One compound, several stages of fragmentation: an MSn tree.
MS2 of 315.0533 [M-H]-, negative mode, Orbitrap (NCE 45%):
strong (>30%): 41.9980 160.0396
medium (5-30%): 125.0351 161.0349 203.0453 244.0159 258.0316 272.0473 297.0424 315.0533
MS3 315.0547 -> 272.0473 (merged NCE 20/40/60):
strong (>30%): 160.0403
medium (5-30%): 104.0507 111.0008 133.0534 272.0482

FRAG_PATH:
C16H12ClN2O3- -(CHNO)-> C15H11ClNO2-
Deduce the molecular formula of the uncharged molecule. C16H13ClN2O3
Canonical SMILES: O=C(Nc1ccc2c(c1)C(=O)NCCO2)c1cccc(Cl)c1
